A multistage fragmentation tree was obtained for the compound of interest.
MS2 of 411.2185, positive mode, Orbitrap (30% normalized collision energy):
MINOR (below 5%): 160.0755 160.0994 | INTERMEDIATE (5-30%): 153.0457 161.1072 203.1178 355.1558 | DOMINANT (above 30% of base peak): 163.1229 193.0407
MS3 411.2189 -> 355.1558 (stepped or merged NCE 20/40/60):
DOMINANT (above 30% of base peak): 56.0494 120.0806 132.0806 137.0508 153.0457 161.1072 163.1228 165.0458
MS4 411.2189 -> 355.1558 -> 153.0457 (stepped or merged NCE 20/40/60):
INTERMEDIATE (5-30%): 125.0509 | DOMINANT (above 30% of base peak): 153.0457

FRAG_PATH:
C23H28FN4O2+ -(CH9FO)-> C22H19N4O+
ADDUCT: [M+H]+
FORMULA: C23H27FN4O2
SMILES: CC(C)(C)n1c(=O)c2ccc(F)cc2n1CC(=O)N1CCN(c2ccccc2)CC1
NAME: 2-TERT-BUTYL-6-FLUORO-1-[2-OXO-2-(4-PHENYLPIPERAZIN-1-YL)ETHYL]-2,3-DIHYDRO-1H-INDAZOL-3-ONE
